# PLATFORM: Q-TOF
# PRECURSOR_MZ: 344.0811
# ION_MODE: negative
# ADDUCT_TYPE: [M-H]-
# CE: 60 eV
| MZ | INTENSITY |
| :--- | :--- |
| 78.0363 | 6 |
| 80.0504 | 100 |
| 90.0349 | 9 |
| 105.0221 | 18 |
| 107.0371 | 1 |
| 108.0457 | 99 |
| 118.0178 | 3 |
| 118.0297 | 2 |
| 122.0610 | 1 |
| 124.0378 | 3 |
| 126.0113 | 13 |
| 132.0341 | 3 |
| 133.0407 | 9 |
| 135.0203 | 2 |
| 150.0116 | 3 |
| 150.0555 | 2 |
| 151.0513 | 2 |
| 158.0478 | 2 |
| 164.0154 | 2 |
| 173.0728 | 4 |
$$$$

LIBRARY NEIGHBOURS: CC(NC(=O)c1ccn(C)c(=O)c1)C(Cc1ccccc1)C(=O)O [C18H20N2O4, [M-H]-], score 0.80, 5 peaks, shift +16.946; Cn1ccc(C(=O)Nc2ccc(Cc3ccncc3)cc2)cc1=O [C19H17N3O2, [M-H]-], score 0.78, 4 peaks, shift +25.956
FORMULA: C17H16ClN3O3
FRAGMENTS: 126.0113 C6H5ClN-; 108.0457 C6H6NO-; 80.0504 C5H6N-
SMILES: Cn1ccc(C(=O)NC2CC(=O)N(c3ccccc3Cl)C2)cc1=O
